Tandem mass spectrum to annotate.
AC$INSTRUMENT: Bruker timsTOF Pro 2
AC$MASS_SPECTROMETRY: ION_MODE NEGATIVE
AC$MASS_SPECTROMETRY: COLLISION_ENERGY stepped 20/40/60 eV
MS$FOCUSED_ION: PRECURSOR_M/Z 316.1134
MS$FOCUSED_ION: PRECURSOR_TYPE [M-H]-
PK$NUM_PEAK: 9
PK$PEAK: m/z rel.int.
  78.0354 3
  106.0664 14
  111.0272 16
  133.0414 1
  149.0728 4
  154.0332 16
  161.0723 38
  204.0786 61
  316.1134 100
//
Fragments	204.0786 C10H10N3O2-, 161.0723 C9H9N2O-, 111.0272 C6H7S-
Formula	C16H19N3O2S
Smiles	CCc1ccsc1C(=O)NCCC(=O)NCc1cccnc1
Name	3-[(3-ethylthiophen-2-yl)formamido]-N-[(pyridin-3-yl)methyl]propanamide
